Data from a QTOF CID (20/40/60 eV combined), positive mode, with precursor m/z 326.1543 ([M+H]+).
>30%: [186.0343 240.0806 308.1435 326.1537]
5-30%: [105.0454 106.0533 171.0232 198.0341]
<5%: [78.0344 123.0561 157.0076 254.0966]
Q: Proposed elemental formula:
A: C15H23N3O3S
Q: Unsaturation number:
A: 6
Q: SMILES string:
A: CC1(O)CCN(c2ccc(S(=O)(=O)NCC3CC3)cn2)CC1
